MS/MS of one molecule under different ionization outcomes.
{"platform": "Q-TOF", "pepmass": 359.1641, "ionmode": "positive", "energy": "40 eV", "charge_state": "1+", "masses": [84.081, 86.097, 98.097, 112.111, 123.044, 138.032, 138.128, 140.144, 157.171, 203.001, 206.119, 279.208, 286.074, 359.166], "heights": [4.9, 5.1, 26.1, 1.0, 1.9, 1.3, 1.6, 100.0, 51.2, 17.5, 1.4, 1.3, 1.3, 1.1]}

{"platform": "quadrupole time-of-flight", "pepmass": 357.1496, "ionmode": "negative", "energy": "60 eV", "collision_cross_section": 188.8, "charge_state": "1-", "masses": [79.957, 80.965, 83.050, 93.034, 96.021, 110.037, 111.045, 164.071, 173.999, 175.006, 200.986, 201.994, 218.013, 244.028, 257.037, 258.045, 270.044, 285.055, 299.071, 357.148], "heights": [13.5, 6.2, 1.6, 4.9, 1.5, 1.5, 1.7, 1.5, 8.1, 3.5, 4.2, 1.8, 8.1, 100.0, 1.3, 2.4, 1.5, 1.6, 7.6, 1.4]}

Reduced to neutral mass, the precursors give 358.1568 from 359.1641 as [M+H]+; 358.1569 from 357.1496 as [M-H]-.
Write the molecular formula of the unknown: C16H26N2O5S. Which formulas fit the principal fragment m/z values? from the [M-H]- precursor, 299.071 C12H15N2O5S-; 244.028 C9H10NO5S-; 218.013 C7H8NO5S-; 173.999 C6H6O4S-; 79.957 O3S-. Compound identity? 4-[(1-butylpiperidin-4-yl)sulfamoyl]-2,5-dimethylfuran-3-carboxylic acid. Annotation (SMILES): CCCCN1CCC(NS(=O)(=O)c2c(C)oc(C)c2C(=O)O)CC1.
